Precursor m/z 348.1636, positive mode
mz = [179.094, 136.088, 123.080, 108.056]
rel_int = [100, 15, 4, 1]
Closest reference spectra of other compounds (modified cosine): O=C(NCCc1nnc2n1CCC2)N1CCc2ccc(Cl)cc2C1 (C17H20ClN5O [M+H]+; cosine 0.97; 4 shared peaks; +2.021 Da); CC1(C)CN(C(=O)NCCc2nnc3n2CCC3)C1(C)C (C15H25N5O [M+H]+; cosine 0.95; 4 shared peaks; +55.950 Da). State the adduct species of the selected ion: [M+H]+. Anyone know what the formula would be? C17H19F2N5O. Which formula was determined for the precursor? C17H20F2N5O+. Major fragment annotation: 179.094 C8H11N4O+. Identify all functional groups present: urea; benzene ring; aryl fluoride. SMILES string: O=C(NCCc1nnc2n1CCC2)N1CCc2c(F)cc(F)cc2C1. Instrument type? Bruker timsTOF Pro 2. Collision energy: 40 eV. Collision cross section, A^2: 185.2.
